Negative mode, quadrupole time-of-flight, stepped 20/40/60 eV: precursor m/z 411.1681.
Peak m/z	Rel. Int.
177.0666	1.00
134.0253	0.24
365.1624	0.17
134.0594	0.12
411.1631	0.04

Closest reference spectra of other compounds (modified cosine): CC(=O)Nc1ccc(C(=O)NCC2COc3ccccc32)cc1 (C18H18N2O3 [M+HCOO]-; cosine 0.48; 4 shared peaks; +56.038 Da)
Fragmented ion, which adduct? [M+HCOO]-
Possible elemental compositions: C20H22N4O3 (+1.9 ppm), C19H27ClN2O3 (-3.1 ppm), C17H26ClF3N2O (+3.6 ppm), C12H26N6O5S (+3.7 ppm), C20H25ClF2N2 (+6.7 ppm); 66 CHNOPSFCl formulas within 10 ppm
Determine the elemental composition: C20H22N4O3
Formula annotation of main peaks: 365.1624 C20H21N4O3-, 177.0666 C9H9N2O2-, 134.0594 C8H8NO-, 134.0253 C7H4NO2-
Translate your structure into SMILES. O=C(NCCN1Cc2ccccc2C1)NCCn1c(=O)oc2ccccc21
